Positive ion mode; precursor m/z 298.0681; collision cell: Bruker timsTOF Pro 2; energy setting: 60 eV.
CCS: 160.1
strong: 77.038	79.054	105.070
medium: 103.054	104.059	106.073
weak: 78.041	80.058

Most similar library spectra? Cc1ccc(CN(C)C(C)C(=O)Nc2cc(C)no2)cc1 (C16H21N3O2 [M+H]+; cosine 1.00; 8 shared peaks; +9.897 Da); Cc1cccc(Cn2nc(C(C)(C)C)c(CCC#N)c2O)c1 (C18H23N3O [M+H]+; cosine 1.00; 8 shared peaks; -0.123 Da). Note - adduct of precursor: [M+H]+. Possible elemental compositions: C6H14F3N3O5S (+0.7 ppm), C12H15N3O2S2 (+0.9 ppm), C11H15Cl2F2N3 (-1.0 ppm), C7H7F4N7O2 (+3.7 ppm), C6H15ClF3N5OS (-10.0 ppm); 54 CHNOPSFCl formulas within 10 ppm. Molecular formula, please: C12H15N3O2S2. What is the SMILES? CCc1nnc(NS(=O)(=O)Cc2ccccc2C)s1.
